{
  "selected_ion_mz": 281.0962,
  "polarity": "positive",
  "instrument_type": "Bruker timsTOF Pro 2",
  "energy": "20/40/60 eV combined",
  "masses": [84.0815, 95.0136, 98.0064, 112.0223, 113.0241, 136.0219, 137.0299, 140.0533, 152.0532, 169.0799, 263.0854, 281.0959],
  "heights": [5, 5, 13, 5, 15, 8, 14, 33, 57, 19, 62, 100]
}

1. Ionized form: [M+H]+
2. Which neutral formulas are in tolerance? C11H10F2N6O (+1.8 ppm), C13H16N2O3S (+2.7 ppm), C8H16F4N2O2S (+7.4 ppm), C6H16F3N4O3P (-8.2 ppm); 34 CHNOPSFCl formulas within 10 ppm
3. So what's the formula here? C13H16N2O3S
4. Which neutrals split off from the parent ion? H2O (water) to 263.0854
5. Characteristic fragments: 84.0815 = tetrahydropyridinium (piperidine type)
6. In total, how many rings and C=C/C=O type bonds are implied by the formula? 7
7. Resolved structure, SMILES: O=C(O)C1CC1C(=O)N1CCCC(c2nccs2)C1
